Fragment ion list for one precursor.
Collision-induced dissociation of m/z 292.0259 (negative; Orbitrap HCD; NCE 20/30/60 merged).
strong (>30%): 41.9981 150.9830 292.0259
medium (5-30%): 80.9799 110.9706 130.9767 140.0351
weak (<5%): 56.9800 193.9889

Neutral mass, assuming [M-H]-: 292.0259 + 1.0073 = 293.0332 Da.
A 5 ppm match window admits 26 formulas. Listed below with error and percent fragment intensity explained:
C11H10F3NO3S -0.6 ppm, 100%
C6H11ClF3N5OS +2.3 ppm, 96%
C8H11F4NO4S -4.5 ppm, 94%
Best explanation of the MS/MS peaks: C11H10F3NO3S (-0.6 ppm, RDBE 6).
Fragment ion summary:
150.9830 C5H2F3S-, loss of C6H7NO3
130.9767 C5HF2S-, loss of C6H8FNO3
110.9706 C5FS-, loss of C6H9F2NO3
80.9799 C4HS-, loss of C7H8F3NO3
41.9981 CNO-, loss of C10H9F3O2S; cyanate
With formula C11H10F3NO3S, the structure that explains the spectrum is O=C(NCC1(C(=O)O)CC1)c1cscc1C(F)(F)F.
